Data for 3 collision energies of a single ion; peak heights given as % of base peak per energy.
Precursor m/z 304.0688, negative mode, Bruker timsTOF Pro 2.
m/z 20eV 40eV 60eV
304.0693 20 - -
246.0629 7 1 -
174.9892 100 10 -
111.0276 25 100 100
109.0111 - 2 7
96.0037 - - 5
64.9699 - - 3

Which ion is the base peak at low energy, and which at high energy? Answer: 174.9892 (C6H7O2S2-) and 111.0276 (C6H7S-), respectively.
1. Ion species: [M-H]-
2. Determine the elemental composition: C12H19NO4S2
3. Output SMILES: Cc1cc(S(=O)(=O)N(CC(=O)O)CC(C)C)c(C)s1
